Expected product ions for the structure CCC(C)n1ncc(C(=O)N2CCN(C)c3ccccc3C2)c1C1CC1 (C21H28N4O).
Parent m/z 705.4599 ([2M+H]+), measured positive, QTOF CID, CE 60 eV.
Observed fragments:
over 30%: 191.1185 | 5 to 30%: 107.0605 / 135.0559 / 353.2331 | up to 5%: 297.1734
